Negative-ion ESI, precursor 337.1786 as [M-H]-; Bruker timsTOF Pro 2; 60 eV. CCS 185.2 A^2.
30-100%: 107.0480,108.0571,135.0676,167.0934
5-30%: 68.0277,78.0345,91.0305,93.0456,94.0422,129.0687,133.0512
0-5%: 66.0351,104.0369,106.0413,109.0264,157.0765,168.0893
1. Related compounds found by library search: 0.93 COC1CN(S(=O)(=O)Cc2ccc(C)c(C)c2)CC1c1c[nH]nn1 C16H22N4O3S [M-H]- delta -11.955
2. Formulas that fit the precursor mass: C15H31FN2OS2 (-0.9 ppm), C18H22N6O (+1.1 ppm), C15H23FN6O2 (-2.3 ppm), C17H26F4O2 (-3.0 ppm), C20H28F2S (-6.2 ppm); 36 CHNOPSFCl formulas within 10 ppm
3. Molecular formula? C18H22N6O
4. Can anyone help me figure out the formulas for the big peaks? 167.0934 C7H11N4O-, 135.0676 C6H7N4-, 108.0571 C5H6N3-
5. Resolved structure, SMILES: COC1CN(Cc2cn[nH]c2-c2cccc(C)c2)CC1c1c[nH]nn1
6. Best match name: 4-[(3S,4S)-4-methoxy-1-{[5-(3-methylphenyl)-1H-pyrazol-4-yl]methyl}pyrrolidin-3-yl]-1H-1,2,3-triazole
